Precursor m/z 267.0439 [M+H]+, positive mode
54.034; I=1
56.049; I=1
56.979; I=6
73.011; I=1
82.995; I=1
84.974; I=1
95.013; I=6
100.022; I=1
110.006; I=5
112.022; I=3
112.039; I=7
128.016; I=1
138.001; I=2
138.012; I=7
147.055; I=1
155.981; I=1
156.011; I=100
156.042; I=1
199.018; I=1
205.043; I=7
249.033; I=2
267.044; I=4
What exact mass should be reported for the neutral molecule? 266.0361. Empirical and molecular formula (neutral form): C11H10N2O4S. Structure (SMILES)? O=C(O)c1csc(CCNC(=O)c2ccco2)n1. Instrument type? Orbitrap ID-X. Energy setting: stepped or merged NCE 20/30/60.
